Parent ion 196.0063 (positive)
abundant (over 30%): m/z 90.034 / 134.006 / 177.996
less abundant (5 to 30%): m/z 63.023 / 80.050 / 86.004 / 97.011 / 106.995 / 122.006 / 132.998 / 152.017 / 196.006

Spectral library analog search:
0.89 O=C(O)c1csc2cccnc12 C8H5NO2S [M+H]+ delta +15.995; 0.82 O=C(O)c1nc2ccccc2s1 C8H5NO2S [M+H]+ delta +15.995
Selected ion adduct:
[M+H]+
Formula:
C8H5NO3S
Determine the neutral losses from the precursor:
H2O (water) to 177.996; CO2 (carbon dioxide) to 152.017
Functional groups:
carboxylic acid; pyridine; thiophene
Can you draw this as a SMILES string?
O=C(O)c1cc2cc[nH]c(=O)c2s1
Instrument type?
Orbitrap ID-X
Which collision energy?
NCE 60%
